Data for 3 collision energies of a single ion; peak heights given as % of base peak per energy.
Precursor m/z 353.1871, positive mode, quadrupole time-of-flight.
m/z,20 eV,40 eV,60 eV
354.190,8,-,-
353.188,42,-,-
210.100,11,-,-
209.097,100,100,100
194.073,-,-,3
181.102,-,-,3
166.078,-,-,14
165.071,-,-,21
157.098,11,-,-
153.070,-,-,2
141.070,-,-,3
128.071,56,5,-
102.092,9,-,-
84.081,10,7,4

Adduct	[M+H]+
Formula	C21H24N2O3
Smiles	O=C(NCc1ccc(-c2ccc3c(c2)CCO3)cc1)N1CCCC(O)C1
Name	N-{[4-(2,3-dihydro-1-benzofuran-5-yl)phenyl]methyl}-3-hydroxypiperidine-1-carboxamide
